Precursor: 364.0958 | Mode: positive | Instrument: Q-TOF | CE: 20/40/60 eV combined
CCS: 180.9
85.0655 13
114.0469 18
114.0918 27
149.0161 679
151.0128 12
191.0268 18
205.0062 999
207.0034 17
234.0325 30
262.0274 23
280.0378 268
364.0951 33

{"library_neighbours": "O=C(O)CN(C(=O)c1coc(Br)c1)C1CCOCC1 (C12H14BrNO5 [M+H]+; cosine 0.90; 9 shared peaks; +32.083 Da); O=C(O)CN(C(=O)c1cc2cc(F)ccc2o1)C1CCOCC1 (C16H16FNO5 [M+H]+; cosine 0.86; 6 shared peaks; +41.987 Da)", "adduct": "[M+H]+", "formula": "C18H18ClNO5", "fragments": "280.0378 C13H11ClNO4+; 205.0062 C11H6ClO2+; 149.0161 C9H6Cl+", "smiles": "O=C(O)CN(C(=O)c1ccc(-c2ccccc2Cl)o1)C1CCOCC1"}
